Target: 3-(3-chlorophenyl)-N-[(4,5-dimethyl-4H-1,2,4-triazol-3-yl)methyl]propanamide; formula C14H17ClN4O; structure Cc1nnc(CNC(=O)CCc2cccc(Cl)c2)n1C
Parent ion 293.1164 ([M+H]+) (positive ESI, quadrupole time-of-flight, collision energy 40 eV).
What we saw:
98.072 100
103.054 9
110.072 91
125.015 6
125.082 6
127.098 53
139.031 16
Ion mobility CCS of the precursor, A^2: 159.6
